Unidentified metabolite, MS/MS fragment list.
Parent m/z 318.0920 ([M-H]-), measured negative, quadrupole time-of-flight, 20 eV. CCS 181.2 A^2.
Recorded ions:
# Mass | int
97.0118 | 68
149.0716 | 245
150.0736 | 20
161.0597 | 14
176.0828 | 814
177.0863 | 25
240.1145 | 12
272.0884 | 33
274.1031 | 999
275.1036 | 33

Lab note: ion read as [M-H]-, so M = 318.0920 + 1.0073 = 319.0993 Da.
Of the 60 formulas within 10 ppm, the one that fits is C15H17N3O3S (+0.7 ppm, RDBE 9).
Product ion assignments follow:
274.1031 C14H16N3OS-, loss of carbon dioxide (CO2)
272.0884 C14H14N3OS-, loss of formic acid (or H2O + CO) (CH2O2)
176.0828 C9H10N3O-, loss of C6H6O2S
149.0716 C8H9N2O-, loss of C7H7NO2S
97.0118 C5H5S-, loss of C10H11N3O3
Fragments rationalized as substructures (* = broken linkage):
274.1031 *c1sccc1CN1CCc2nc(COC)ncc2C1
272.0884 *c1sccc1CN1CCc2nc(COC)ncc2C1
176.0828 *N1CCc2nc(COC)ncc2C1
97.0118 *Cc1ccsc1*
So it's COCc1ncc2c(n1)CCN(Cc1ccsc1C(=O)O)C2, which fits C15H17N3O3S.
